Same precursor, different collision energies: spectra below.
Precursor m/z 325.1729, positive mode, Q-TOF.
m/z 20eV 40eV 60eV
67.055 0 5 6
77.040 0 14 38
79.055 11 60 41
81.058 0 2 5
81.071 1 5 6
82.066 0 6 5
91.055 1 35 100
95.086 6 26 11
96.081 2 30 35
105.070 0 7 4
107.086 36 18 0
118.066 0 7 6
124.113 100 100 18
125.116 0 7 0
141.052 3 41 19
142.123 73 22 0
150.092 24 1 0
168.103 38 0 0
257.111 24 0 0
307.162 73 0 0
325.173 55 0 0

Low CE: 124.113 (C8H14N+) most intense. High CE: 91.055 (C7H7+) most intense.
{"adduct": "[M+H]+", "formula": "C17H22F2N2O2", "smiles": "O=C(NC(c1ccccc1)C(F)F)N1CCC(O)CC12CCC2"}
